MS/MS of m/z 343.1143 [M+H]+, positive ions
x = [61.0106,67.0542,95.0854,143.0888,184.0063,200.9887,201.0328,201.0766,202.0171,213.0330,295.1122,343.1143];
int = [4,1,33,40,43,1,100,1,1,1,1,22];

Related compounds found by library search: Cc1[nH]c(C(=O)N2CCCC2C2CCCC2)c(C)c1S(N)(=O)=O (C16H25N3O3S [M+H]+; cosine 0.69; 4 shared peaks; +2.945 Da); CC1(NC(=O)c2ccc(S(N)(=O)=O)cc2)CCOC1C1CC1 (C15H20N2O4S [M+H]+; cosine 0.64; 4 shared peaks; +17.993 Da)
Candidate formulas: C15H22N2O3S2 (-0.5 ppm), C20H16F2O3 (+0.8 ppm), C15H19F5OS (-1.9 ppm), C8H19F4N4O4P (-2.9 ppm), C15H17ClF2N4O (+3.3 ppm); 41 CHNOPSFCl formulas within 5 ppm
What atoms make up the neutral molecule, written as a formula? C15H22N2O3S2
Annotate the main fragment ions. 201.0328 C7H9N2O3S+; 184.0063 C7H6NO3S+; 143.0888 C8H15S+
List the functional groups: amide; sulfone; thioether; pyridine
Proposed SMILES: CSCC1CCC(NC(=O)c2ncccc2S(C)(=O)=O)CC1
MS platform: Orbitrap ID-X
Collision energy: NCE 20
